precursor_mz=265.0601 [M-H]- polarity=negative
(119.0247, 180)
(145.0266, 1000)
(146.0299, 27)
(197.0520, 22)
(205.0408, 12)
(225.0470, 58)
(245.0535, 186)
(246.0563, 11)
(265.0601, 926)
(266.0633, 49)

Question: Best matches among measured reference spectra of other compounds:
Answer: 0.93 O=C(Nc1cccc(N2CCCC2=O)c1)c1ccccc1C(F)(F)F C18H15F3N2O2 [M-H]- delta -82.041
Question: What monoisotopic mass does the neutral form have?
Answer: 266.0667
Question: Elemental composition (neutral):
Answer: C13H9F3N2O
Question: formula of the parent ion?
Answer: C13H8F3N2O-
Question: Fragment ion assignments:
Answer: 245.0535 C13H7F2N2O-, 225.0470 C13H6FN2O-, 145.0266 C7H4F3-, 119.0247 C6H3N2O-
Question: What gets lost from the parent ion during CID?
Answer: FH (hydrogen fluoride) to 245.0535
Question: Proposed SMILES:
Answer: O=C(Nc1cccnc1)c1ccccc1C(F)(F)F
Question: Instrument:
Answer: Bruker timsTOF Pro 2
Question: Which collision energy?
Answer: 20 eV
Question: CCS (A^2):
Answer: 152.5
